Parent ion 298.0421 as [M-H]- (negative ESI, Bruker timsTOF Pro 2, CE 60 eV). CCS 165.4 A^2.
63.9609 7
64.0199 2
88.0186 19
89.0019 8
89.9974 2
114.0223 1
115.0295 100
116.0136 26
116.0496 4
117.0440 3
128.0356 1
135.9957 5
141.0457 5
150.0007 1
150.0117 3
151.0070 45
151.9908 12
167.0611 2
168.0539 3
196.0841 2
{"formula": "C12H14ClN3O2S", "smiles": "O=S(=O)(NC1CCCNC1)c1ccc(C#N)c(Cl)c1"}
